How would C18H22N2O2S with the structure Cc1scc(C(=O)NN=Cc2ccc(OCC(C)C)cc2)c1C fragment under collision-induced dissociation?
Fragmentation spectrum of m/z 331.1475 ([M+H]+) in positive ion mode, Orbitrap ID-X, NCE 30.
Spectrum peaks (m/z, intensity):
- above 30% of base peak: 176.1069 120.0442 113.0418 139.0211 331.1471 163.0500
- 5-30%: 275.0848 219.1128 156.0475 181.0429 138.0370
- below 5%: 154.0319
